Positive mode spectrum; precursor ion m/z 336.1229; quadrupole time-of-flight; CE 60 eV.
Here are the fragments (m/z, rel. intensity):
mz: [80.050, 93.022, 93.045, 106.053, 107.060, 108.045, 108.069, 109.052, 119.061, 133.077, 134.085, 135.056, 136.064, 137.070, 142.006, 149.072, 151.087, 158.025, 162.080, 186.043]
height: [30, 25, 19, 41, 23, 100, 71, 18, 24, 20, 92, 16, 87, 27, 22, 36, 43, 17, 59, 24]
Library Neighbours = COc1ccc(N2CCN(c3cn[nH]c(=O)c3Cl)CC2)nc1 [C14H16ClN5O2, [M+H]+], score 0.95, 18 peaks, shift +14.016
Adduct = [M+H]+
Candidate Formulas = C18H19F2NOS (+0.2 ppm), C15H18ClN5O2 (+2.2 ppm), C10H19Cl2N9 (+4.7 ppm), C9H18F4N5O2P (+6.6 ppm), C8H14F5N7O2 (+8.1 ppm); 68 CHNOPSFCl formulas within 10 ppm
Formula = C15H18ClN5O2
Smiles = C1CN(c2cnn(C)c(=O)c2Cl)CCN1c1ccc(OC)cn1
